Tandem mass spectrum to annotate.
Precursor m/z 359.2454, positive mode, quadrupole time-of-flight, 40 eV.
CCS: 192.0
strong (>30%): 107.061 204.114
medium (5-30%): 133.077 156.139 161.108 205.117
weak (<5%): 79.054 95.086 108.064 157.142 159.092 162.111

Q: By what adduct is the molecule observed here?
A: [M+H]+
Q: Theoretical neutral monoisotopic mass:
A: 358.2369
Q: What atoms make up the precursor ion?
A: C20H31N4O2+
Q: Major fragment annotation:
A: 204.114 C11H14N3O+, 161.108 C10H13N2+, 156.139 C9H18NO+, 133.077 C8H9N2+, 107.061 C6H7N2+
Q: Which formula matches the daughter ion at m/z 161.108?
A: C10H13N2+
Q: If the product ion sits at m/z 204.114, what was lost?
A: C9H17NO
Q: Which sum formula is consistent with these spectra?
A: C20H30N4O2
Q: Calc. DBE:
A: 8
Q: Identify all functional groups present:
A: methoxy, urea, pyridine, piperidine
Q: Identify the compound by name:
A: 3-cyclobutyl-3-(methoxymethyl)-N-[1-(pyridin-2-yl)piperidin-4-yl]azetidine-1-carboxamide
Q: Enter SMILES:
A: COCC1(C2CCC2)CN(C(=O)NC2CCN(c3ccccn3)CC2)C1
